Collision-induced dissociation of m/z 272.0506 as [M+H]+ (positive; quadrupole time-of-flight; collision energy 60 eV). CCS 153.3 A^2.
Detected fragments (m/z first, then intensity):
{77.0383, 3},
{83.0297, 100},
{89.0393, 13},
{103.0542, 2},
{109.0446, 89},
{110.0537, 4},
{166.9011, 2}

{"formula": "C10H10FN3O3S", "smiles": "Cc1nonc1NS(=O)(=O)c1cccc(F)c1C", "name": "3-fluoro-2-methyl-N-(4-methyl-1,2,5-oxadiazol-3-yl)benzene-1-sulfonamide"}
